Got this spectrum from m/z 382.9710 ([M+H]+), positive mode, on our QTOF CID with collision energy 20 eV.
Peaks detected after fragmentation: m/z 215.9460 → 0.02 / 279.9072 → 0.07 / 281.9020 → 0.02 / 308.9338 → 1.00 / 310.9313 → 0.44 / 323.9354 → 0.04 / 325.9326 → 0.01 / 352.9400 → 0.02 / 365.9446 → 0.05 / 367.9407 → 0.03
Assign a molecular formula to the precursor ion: C11H13BrFN2O5S+
Which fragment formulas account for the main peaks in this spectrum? 365.9446 C11H10BrFNO5S+; 323.9354 C9H8BrFNO4S+; 308.9338 C8H7BrFN2O3S+; 279.9072 C7H4BrFNO3S+
Provide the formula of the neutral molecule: C11H12BrFN2O5S
RDBE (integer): 6
Top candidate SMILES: COC(=O)CCNS(=O)(=O)c1cc(C(N)=O)c(F)cc1Br
